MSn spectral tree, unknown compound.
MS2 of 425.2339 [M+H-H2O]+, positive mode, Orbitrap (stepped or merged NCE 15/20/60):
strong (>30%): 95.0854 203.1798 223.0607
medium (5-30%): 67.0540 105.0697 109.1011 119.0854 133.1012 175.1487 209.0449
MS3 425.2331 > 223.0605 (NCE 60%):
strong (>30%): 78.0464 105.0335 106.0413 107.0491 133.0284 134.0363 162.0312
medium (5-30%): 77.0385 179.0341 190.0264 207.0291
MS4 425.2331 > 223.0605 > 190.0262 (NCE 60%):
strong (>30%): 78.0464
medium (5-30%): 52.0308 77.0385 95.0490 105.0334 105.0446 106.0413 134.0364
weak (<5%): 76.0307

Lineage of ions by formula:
C26H33O5+ -(C15H22)-> C11H11O5+ -(CH5O)-> C10H6O4+
From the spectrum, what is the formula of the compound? C26H34O6
Compound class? Phenylpropanoids and polyketides / Coumarins and derivatives
Suggested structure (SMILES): COc1cc2ccc(=O)oc2c(OC)c1OCC1C(C)=CCC2C(C)(C)C(O)CCC12C
Occurs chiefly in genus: Achillea
